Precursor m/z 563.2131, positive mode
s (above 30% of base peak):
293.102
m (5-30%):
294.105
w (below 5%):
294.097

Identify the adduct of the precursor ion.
[2M+Na]+
Anyone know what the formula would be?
C14H14N4O2
MS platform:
Bruker timsTOF Pro 2
Collision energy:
20 eV
CCS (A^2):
228.8
